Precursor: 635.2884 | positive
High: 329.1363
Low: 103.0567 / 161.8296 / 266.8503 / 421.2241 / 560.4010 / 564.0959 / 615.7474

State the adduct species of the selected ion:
[2M+Na]+
Which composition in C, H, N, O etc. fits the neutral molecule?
C18H18N4O
Deduced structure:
C(C(=O)N(CC)c1ccccc1)n1nccc1-c1ccncc1
Which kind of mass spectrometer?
Bruker timsTOF Pro 2
Which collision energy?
20 eV
Collision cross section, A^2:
243.3
